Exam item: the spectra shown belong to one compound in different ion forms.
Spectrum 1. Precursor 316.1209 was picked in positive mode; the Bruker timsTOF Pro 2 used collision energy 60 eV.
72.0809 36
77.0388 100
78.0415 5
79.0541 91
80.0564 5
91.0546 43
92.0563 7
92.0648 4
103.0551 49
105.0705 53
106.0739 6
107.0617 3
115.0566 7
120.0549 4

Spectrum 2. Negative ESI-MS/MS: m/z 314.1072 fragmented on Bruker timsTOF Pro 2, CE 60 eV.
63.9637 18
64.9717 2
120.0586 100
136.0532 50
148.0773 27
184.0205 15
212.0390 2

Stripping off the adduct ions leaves 315.1136 from 316.1209 as [M+H]+; 315.1145 from 314.1072 as [M-H]-.
Q: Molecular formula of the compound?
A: C14H21NO5S
Q: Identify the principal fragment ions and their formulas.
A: from the [M+H]+ precursor, 105.0705 C8H9+, 103.0551 C8H7+, 91.0546 C7H7+, 77.0388 C6H5+, 72.0809 C4H10N+
Q: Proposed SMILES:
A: CCN(C(C)C(=O)O)S(=O)(=O)c1cc(C)c(OC)c(C)c1
